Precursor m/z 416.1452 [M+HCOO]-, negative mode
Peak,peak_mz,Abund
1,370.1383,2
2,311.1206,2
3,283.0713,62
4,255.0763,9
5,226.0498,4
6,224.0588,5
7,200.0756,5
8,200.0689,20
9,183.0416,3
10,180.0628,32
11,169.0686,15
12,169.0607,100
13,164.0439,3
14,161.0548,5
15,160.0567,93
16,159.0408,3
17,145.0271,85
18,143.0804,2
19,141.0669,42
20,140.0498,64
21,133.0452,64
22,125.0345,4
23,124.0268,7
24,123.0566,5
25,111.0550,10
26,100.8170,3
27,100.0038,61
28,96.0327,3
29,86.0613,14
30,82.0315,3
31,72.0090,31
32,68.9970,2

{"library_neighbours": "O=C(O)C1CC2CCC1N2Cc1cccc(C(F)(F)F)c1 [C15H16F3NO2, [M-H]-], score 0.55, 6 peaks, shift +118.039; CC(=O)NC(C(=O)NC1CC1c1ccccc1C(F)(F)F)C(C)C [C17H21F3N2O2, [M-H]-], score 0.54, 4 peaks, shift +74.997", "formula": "C17H20F3N3O3", "fragments": "169.0607 C7H9N2O3-; 160.0567 C10H7FN-; 145.0271 C7H4F3-; 140.0498 C10H6N-; 133.0452 C9H6F-", "smiles": "O=C(NCC(=O)N1CCOCC1)NC1CC1c1ccccc1C(F)(F)F", "name": "1-[2-(morpholin-4-yl)-2-oxoethyl]-3-{2-[2-(trifluoromethyl)phenyl]cyclopropyl}urea", "instrument": "Bruker timsTOF Pro 2", "collision_energy": "40 eV", "ccs": "195.2"}
